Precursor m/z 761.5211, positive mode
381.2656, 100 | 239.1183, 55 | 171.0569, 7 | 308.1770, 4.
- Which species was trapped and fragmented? [2M+H]+
- Neutral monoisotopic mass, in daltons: 380.2576
- Formula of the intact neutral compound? C23H32N4O
- What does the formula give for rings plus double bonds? 10
- Annotated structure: CCN(CC)C1CCN(C(=O)c2cnn(C3CCCC3)c2-c2ccccc2)C1
- Instrument: Bruker timsTOF Pro 2
- Which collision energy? stepped 20/40/60 eV
- Collision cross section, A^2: 282.7
